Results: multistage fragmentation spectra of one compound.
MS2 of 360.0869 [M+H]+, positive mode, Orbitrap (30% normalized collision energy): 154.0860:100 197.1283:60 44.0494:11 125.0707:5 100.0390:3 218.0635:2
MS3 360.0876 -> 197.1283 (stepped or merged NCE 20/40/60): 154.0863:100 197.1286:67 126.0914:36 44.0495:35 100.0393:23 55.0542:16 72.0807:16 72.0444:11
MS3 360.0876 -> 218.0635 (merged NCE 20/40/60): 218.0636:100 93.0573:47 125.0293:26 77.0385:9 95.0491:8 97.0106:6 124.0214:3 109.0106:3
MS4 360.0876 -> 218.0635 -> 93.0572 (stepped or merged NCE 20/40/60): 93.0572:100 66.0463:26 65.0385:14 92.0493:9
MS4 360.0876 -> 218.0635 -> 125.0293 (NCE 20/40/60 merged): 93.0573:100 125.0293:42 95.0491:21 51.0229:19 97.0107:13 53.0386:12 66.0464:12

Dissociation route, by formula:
C15H20Cl2N3O3+ -(C5H3Cl2NO)-> C10H17N2O2+
{"formula": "C15H19Cl2N3O3", "smiles": "CN1CC(C(=O)NC(C)(C)COc2ncc(Cl)cc2Cl)CC1=O"}
